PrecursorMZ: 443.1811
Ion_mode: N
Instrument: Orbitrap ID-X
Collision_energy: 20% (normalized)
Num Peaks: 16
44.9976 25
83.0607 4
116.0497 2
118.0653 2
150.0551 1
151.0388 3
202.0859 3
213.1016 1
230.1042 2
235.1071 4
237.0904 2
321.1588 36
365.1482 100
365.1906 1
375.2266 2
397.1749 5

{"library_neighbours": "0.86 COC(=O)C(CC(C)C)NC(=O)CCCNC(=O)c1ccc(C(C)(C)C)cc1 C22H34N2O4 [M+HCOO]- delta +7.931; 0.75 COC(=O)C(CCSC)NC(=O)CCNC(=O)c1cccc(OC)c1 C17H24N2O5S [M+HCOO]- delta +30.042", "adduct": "[M+HCOO]-", "candidate_formulas": "C16H31ClN2O7 (+2.3 ppm), C22H26N2O5 (-3.2 ppm), C18H36ClO3PS (+4.4 ppm); 51 CHNOPSFCl formulas within 5 ppm", "formula": "C22H26N2O5", "fragments": "397.1749 C22H25N2O5-, 321.1588 C20H21N2O2-, 235.1071 C12H15N2O3-, 83.0607 C4H7N2-, 44.9976 CHO2-", "groups": "ester, amide, methoxy, benzene ring", "smiles": "COC(=O)C(Cc1ccccc1)NC(=O)CCCNC(=O)c1cccc(OC)c1"}
